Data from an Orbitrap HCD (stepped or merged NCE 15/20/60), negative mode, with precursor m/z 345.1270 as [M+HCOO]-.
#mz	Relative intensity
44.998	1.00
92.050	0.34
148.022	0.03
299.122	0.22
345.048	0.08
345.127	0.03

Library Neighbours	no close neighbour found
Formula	C17H20N2OS
Fragments	299.122 C17H19N2OS-, 92.050 C6H6N-
Smiles	O=C(NCC1(c2cccs2)CCCC1)Nc1ccccc1
